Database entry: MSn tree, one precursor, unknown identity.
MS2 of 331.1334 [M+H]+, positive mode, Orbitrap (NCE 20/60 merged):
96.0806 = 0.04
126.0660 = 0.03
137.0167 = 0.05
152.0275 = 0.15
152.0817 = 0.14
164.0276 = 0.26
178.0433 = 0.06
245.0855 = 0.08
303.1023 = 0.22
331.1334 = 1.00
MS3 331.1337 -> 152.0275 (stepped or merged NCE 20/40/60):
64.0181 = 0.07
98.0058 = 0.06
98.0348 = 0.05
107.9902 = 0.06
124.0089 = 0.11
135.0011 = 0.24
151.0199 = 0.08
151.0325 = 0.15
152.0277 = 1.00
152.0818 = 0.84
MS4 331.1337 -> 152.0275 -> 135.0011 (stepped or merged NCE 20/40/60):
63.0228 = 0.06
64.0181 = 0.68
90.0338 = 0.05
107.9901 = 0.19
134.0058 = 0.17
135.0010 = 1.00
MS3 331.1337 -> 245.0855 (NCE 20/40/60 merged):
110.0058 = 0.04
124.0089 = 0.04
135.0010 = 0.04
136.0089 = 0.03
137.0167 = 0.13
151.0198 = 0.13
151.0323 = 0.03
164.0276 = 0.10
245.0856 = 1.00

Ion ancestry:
C15H19N6OS+ -(C9H13N3O)-> C6H6N3S+ -(H3N)-> C6H3N2S+
formula	C15H18N6OS
smiles	CCn1c(C2CCN(c3ncnc4ccsc34)CC2)n[nH]c1=O
